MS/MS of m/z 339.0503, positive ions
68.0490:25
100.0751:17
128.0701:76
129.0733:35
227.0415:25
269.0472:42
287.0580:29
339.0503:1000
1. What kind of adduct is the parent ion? [M+H]+
2. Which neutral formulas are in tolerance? C16H10ClF3N2O (-1.0 ppm), C7H14F3N4O4PS (+1.4 ppm), C11H13ClF2N4O2S (+4.3 ppm), C8H17ClFN2O7P (-4.6 ppm); 58 CHNOPSFCl formulas within 5 ppm
3. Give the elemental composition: C16H10ClF3N2O
4. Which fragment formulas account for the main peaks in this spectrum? 269.0472 C15H10ClN2O+
5. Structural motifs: ketone; benzene ring; pyridine; imidazole; trifluoromethyl; aryl chloride
6. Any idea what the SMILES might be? O=C(c1nc(Cc2ccc(Cl)cc2)n2ccccc12)C(F)(F)F
7. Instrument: Orbitrap ID-X
8. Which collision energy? NCE 20%
